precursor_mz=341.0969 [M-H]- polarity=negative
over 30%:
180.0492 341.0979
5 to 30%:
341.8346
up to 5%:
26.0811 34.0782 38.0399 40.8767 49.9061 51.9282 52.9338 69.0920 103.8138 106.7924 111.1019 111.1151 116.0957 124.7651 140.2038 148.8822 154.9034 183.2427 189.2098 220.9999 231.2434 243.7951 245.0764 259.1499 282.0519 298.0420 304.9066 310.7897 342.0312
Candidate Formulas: C18H18N2O3S (+1.1 ppm), C15H17ClF2N4O (-5.0 ppm), C10H14F4N6O3 (-6.4 ppm); 87 CHNOPSFCl formulas within 10 ppm
Formula: C18H18N2O3S
Smiles: Cc1ccc(-c2nc(CC(=O)N3CC4C(C3)C4C(=O)O)cs2)cc1
Instrument: Bruker timsTOF Pro 2
Collision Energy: stepped 20/40/60 eV
Ccs: 197.9
